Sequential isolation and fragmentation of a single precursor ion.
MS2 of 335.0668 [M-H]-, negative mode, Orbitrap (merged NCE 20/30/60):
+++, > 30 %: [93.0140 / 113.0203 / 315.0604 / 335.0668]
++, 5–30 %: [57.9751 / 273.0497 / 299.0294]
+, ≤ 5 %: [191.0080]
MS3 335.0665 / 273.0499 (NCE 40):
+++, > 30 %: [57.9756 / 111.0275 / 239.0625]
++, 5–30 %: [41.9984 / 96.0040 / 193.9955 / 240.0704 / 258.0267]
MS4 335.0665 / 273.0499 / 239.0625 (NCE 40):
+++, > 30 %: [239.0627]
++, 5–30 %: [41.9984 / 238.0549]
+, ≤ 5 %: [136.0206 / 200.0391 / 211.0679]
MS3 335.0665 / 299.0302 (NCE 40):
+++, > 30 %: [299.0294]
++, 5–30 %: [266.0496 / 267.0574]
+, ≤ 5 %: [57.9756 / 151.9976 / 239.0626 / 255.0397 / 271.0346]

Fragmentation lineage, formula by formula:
C16H13F2N2O2S-, minus C2H3FO gives C14H10FN2OS-, minus H2S gives C14H8FN2O-
C16H13F2N2O2S-, minus CH5F gives C15H8FN2O2S-
FORMULA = C16H14F2N2O2S
SMILES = CC1(C)CC(=O)c2sc(NC(=O)c3c(F)cccc3F)nc2C1
